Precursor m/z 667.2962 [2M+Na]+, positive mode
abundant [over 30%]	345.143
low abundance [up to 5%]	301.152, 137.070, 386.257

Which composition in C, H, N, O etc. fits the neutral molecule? C16H22N2O5. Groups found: carboxylic acid, amide, piperidine. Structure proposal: O=C(O)c1cc(C2CCN(C(=O)CC3CCCCO3)CC2)no1. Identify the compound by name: 3-{1-[2-(oxan-2-yl)acetyl]piperidin-4-yl}-1,2-oxazole-5-carboxylic acid. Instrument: Bruker timsTOF Pro 2. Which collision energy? 20/40/60 eV combined. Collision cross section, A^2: 248.6.
